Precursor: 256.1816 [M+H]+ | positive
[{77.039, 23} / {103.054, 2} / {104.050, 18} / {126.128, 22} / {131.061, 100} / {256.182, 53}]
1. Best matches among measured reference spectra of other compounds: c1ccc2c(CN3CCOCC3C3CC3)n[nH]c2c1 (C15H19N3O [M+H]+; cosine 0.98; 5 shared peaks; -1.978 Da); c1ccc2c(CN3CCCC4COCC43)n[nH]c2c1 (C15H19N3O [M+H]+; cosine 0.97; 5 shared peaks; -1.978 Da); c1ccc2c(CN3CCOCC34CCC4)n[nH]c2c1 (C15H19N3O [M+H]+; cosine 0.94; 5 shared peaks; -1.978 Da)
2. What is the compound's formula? C16H21N3
3. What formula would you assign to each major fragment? 131.061 C8H7N2+, 126.128 C8H16N+, 77.039 C6H5+
4. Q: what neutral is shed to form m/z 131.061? C8H15N
5. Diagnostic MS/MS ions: 77.039 = phenyl
6. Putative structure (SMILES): c1ccc2c(CN3CCC4(CCC4)CC3)n[nH]c2c1
7. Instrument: Bruker timsTOF Pro 2
8. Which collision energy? stepped 20/40/60 eV
9. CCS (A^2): 162.8
